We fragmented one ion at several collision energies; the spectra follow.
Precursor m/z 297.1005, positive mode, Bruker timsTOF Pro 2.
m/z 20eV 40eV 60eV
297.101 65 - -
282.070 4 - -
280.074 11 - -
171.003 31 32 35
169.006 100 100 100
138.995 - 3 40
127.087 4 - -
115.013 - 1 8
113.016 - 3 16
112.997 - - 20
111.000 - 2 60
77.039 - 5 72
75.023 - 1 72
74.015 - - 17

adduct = [M+H]+
formula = C14H17ClN2O3
smiles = NC(=O)C1CCN(Cc2cc(Cl)c3c(c2)OCO3)CC1
